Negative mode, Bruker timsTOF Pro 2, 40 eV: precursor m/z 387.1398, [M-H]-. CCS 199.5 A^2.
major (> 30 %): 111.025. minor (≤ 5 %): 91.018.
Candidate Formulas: C17H25FN2O5S (+0.7 ppm), C19H29ClO4S (-1.1 ppm), C15H22ClF5N4 (+4.5 ppm), C12H23F3N6O3S (-8.7 ppm); 128 CHNOPSFCl formulas within 10 ppm
Formula: C17H25FN2O5S
Fragments: 111.025 C6H4FO-, 91.018 C6H3O-
Smiles: CCS(=O)(=O)N1CCC(N(CCOc2ccccc2F)CC(=O)O)CC1
